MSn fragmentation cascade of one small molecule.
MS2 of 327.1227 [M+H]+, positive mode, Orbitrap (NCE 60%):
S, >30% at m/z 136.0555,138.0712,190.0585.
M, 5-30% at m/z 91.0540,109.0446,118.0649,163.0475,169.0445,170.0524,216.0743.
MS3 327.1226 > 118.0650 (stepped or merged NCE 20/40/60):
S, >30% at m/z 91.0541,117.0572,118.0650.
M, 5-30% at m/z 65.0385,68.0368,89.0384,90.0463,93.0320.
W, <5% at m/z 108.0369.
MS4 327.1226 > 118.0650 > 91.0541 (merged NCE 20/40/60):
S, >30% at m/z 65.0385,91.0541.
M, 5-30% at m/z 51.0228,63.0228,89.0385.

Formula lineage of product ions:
C15H15F4N4+ -(C7H7F4N3)-> C8H8N+ -(CHN)-> C7H7+
1. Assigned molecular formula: C15H14F4N4
2. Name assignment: 2-[4-(4-fluorophenyl)piperazin-1-yl]-4-(trifluoromethyl)pyrimidine
3. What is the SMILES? c1cnc(N2CCN(c3ccc(F)cc3)CC2)nc1C(F)(F)F
